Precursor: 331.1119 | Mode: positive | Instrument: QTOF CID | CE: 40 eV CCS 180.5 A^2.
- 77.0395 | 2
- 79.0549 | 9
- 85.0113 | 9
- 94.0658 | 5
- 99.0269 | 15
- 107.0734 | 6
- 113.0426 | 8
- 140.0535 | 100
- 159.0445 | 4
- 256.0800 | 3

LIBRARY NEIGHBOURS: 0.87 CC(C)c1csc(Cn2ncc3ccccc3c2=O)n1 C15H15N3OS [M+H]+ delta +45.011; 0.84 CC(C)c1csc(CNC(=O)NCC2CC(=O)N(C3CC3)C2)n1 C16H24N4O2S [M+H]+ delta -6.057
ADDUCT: [M+H]+
NEUTRAL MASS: 330.1038
FORMULA: C17H18N2O3S
DIAGNOSTIC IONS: 77.0395 = phenyl
SMILES: c1(C(=O)NCc2nc(C(C)C)cs2)oc2ccccc2c1CO
